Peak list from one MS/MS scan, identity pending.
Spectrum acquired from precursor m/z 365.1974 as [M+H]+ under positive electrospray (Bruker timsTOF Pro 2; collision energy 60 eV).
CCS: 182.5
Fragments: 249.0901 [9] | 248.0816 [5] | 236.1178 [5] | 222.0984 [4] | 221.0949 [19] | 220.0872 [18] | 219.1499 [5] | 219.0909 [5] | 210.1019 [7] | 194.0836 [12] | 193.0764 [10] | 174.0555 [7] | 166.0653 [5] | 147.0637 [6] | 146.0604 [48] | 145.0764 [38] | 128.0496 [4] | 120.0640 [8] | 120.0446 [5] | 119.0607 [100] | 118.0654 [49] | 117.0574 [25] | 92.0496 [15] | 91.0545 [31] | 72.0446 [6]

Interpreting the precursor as [M+H]+ gives M = 365.1974 - 1.0073, i.e. 364.1901 Da.
48 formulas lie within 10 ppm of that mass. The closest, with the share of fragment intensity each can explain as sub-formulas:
C21H24N4O2 +0.5 ppm, 98%
C14H21FN10O +4.8 ppm, 89%
C17H20N10 +7.9 ppm, 80%
Best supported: C21H24N4O2, mass error +0.5 ppm, RDBE 12.
Fragment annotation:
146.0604 C9H8NO+, loss of C12H17N3O
145.0764 C9H9N2+, loss of C12H16N2O2
119.0607 C7H7N2+, loss of C14H18N2O2
118.0654 C8H8N+, loss of C13H17N3O2
117.0574 C8H7N+, loss of C13H18N3O2
Substructures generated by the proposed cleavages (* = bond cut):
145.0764 *C(C)n1cnc2ccccc21
119.0607 *n1cnc2ccccc21
It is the C21H24N4O2 compound drawn as CCN(CC)C(=O)c1cccc(NC(=O)C(C)n2cnc3ccccc32)c1.
